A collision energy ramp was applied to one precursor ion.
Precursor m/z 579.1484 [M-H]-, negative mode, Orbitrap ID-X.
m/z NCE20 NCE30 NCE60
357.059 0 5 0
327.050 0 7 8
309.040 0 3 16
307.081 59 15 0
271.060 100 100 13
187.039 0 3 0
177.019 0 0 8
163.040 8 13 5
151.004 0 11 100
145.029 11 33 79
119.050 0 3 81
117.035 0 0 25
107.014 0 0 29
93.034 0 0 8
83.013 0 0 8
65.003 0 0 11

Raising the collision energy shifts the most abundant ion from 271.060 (C15H11O5-) to 151.004 (C7H3O4-).
1. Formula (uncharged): C30H28O12
2. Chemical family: Flavonoid glycosides
3. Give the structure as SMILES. O=C(C=Cc1ccc(O)cc1)OC1C(O)C(CO)OC(Oc2cc(O)c3c(c2)OC(c2ccc(O)cc2)CC3=O)C1O
4. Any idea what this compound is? 7-[3-O-(4-Hydroxycinnamoyl)-beta-D-glucopyranosyloxy]-4',5-dihydroxyflavanone
